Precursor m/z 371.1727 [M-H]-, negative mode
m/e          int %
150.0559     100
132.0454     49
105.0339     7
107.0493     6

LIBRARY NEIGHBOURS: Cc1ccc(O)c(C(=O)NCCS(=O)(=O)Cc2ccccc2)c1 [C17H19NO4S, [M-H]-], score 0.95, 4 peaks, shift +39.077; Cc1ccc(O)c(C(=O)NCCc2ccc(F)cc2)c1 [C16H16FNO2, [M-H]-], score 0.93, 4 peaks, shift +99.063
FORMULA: C19H24N4O4
FRAGMENTS: 150.0559 C8H8NO2-; 132.0454 C8H6NO-; 107.0493 C7H7O-; 105.0339 C7H5O-
SMILES: C1CC(c2nc(C)no2)CCN1C(=O)CCNC(=O)c1ccc(C)cc1O
INSTRUMENT: Bruker timsTOF Pro 2
COLLISION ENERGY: 40 eV
CCS: 201.1
